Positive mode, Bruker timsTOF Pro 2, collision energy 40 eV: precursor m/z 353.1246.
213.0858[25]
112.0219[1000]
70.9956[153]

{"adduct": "[M+H]+", "neutral_mass": "352.1169", "formula": "C16H18F2N4OS", "groups": "amide, tertiary amine, pyridine, pyrrolidine, thiazole, aryl fluoride", "smiles": "c1(F)cnccc1C(=O)NCC1CC(F)CN1Cc1csc(C)n1"}
